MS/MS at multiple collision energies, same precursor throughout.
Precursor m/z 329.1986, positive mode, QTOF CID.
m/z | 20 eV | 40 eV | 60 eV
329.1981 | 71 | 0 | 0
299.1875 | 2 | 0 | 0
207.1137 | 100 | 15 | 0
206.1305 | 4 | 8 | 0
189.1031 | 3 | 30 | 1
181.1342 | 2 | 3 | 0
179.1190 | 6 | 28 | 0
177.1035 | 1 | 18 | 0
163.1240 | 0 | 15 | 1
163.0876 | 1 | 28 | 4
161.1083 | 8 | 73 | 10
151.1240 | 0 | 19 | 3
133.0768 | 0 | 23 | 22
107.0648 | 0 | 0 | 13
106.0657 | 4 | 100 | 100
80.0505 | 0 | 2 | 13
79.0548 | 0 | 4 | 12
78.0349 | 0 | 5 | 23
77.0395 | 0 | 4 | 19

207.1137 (C11H15N2O2+) rules the low-energy spectrum, and 106.0657 (C7H8N+) rules the high-energy one.
- Precursor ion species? [M+H]+
- Assigned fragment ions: 207.1137 C11H15N2O2+; 189.1031 C11H13N2O+; 179.1190 C10H15N2O+; 177.1035 C10H13N2O+; 163.1240 C10H15N2+; 163.0876 C9H11N2O+; 161.1083 C10H13N2+; 151.1240 C9H15N2+
- Deduce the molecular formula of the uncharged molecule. C18H24N4O2
- Write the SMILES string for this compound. CCn1cc(C(=O)NC(C)c2cccnc2)c(C2CCOCC2)n1
